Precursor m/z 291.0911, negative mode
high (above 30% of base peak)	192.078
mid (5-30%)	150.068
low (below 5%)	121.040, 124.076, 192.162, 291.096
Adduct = [M-H]-
Formula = C13H16N4O2S
Rdbe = 8
Groups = amide, piperidine, pyrrolidine
Smiles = CC(=O)N1CC2CC2(C(=O)Nc2nc(C3CC3)ns2)C1
Instrument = Bruker timsTOF Pro 2
Collision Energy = 40 eV
Ccs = 174.7
